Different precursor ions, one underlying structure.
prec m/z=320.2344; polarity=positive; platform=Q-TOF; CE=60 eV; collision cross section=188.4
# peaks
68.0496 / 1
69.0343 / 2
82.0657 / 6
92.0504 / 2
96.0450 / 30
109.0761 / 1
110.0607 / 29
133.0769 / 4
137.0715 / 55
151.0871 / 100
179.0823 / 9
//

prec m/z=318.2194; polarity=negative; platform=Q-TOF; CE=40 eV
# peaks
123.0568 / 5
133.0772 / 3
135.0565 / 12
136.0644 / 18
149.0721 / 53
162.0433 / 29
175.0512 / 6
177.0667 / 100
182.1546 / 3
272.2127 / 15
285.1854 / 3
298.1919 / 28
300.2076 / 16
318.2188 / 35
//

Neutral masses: 319.2271 from 320.2344 as [M+H]+; 319.2267 from 318.2194 as [M-H]-.
1. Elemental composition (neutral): C18H29N3O2
2. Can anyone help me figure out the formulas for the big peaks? from the [M-H]- precursor, 300.2076 C18H26N3O-, 177.0667 C9H9N2O2-, 162.0433 C8H6N2O2-, 149.0721 C8H9N2O-, 136.0644 C7H8N2O-
3. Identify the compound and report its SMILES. Cc1nc(C)c(CCC(=O)NCC2CCCCCCC2)c(=O)[nH]1
4. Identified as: N-(cyclooctylmethyl)-3-(2,4-dimethyl-6-oxo-1,6-dihydropyrimidin-5-yl)propanamide
